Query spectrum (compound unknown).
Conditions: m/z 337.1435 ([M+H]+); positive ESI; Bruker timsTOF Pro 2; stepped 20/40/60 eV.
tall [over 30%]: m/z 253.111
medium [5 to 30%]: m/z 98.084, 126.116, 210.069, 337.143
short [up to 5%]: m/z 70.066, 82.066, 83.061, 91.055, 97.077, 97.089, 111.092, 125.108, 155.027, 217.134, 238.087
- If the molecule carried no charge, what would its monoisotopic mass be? 336.1353
- Assign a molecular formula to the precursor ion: C16H22ClN4O2+
- Assign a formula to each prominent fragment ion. 253.111 C13H18ClN2O+, 210.069 C11H13ClNO+, 98.084 C5H10N2+
- Fragment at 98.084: C5H10N2+
- Proposed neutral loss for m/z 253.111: C3H4N2O
- Predicted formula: C16H21ClN4O2
- How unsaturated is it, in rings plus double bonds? 8
- functional_groups: tertiary amine, benzene ring, piperazine, aryl chloride
- In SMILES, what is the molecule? Cc1nnc(CN2CCN(CCOc3ccccc3Cl)CC2)o1
- Name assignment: 1-[2-(2-chlorophenoxy)ethyl]-4-[(5-methyl-1,3,4-oxadiazol-2-yl)methyl]piperazine
